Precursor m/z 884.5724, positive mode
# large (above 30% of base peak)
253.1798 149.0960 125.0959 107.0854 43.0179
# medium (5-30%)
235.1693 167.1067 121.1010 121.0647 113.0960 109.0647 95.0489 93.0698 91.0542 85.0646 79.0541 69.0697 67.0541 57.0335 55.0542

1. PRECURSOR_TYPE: [M+NH4]+
2. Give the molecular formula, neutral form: C47H78O14
3. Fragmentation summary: 253.1798 C15H25O3+; 149.0960 C10H13O+; 125.0959 C8H13O+
4. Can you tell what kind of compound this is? Fatty acids and conjugates
5. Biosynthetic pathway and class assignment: Polyketides > Polyethers > Polyether ionophores
6. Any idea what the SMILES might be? CC1CC(C)C(O)(CO)OC1C1CC(C)C2(O1)OC(C1(C)CCC3(CC(O)C(C)C(C(C)C=C(C)C(=O)C(C)CC(C)C(=O)O)O3)O1)CC(OC1CCC(OC)C(C)O1)C2C
7. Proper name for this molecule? Dianemycin
8. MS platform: Orbitrap ID-X, MSn scans merged into one pseudo-MS2
9. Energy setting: stepped or merged NCE 15/20/40/60
